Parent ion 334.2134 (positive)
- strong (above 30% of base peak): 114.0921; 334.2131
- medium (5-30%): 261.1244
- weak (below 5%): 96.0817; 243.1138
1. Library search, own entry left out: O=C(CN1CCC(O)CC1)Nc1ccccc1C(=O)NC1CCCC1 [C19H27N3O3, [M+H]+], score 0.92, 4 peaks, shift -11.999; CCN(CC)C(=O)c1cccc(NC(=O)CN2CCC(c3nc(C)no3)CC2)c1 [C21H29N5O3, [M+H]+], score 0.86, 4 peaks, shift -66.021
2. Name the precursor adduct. [M+H]+
3. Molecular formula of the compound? C18H27N3O3
4. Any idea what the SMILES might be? CC(C)CNC(=O)c1ccccc1NC(=O)CN1CCC(O)CC1
5. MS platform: Bruker timsTOF Pro 2
6. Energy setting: 20/40/60 eV combined
7. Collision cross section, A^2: 190.0
